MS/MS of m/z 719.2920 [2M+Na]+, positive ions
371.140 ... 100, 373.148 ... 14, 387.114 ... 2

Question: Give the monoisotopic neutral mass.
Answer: 348.1508
Question: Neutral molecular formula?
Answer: C18H24N2O3S
Question: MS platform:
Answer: Bruker timsTOF Pro 2
Question: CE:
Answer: stepped 20/40/60 eV
Question: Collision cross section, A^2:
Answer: 268.6
